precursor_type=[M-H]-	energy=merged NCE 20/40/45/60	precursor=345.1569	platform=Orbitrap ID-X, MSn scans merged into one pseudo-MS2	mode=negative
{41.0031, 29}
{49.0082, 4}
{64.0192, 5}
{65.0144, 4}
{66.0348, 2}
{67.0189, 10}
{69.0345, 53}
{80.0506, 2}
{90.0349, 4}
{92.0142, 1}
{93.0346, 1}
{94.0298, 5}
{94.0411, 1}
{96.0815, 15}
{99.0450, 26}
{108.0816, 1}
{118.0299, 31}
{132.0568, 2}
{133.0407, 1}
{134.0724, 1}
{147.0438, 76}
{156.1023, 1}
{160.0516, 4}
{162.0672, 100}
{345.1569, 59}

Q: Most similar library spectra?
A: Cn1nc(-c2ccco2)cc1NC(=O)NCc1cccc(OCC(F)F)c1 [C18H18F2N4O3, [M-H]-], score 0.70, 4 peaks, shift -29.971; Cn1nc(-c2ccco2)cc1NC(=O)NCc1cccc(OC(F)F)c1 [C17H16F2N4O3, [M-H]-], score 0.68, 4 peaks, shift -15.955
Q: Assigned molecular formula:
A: C17H22N4O4
Q: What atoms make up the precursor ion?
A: C17H21N4O4-
Q: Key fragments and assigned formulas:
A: 162.0672 C8H8N3O-; 147.0438 C7H5N3O-; 69.0345 C4H5O-
Q: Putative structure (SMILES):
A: O1CCCC2(C1)CN(C(=O)Nc1cc(-c3ccco3)nn1C)CCO2
